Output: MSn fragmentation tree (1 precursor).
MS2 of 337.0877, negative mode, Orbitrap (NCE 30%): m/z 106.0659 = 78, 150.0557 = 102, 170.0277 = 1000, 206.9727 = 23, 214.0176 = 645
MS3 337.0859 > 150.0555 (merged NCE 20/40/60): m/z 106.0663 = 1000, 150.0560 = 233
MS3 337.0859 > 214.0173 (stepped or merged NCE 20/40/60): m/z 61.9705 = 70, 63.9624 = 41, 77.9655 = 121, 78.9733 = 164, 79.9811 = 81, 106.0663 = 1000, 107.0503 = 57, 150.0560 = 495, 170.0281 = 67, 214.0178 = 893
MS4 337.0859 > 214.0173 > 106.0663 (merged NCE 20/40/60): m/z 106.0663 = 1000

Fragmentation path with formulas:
C15H17N2O5S- -(C7H9NO)-> C8H8NO4S- -(CO4S)-> C7H8N-
Adduct: [M-H]-
Formula: C15H18N2O5S
Smiles: Cc1cc(C(=O)O)ccc1S(=O)(=O)NC(C)c1c(C)noc1C
